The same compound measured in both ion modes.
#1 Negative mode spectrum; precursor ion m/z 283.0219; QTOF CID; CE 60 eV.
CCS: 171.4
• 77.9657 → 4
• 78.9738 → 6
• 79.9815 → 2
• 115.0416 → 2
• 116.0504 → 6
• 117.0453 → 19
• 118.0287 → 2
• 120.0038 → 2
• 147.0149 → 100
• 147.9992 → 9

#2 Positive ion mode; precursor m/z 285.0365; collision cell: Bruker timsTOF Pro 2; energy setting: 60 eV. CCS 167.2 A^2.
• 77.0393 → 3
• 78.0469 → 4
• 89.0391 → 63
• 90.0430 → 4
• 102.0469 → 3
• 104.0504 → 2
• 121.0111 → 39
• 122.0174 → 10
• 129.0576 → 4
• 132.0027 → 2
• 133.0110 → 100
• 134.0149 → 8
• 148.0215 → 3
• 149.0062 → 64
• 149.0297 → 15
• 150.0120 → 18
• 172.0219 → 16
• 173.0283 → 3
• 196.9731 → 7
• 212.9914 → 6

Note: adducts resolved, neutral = 284.0292 from 283.0219 as [M-H]-; 284.0292 from 285.0365 as [M+H]+.
formula: C11H12N2O3S2
fragments: from the [M+H]+ precursor, 172.0219 C10H6NS+; 78.0469 C6H6+; 77.0393 C6H5+
smiles: COCc1nc(-c2ccc(S(N)(=O)=O)cc2)cs1
